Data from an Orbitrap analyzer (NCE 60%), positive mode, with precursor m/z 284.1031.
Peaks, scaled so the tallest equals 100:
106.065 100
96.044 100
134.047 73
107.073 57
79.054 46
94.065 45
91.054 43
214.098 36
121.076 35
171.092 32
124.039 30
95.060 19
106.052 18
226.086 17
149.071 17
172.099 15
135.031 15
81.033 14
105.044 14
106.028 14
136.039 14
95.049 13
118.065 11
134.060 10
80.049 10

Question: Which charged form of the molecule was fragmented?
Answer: [M+H]+
Question: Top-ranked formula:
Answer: C15H13N3O3
Question: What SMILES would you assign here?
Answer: Cc1ccc(-n2c(-c3ccc(O)cc3O)n[nH]c2=O)cc1
